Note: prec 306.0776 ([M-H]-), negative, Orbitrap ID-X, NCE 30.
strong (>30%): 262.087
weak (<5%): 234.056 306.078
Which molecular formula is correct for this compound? C18H13NO4. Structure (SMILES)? O=C(O)c1cc(-c2ccc3c(c2)OCCO3)nc2ccccc12.
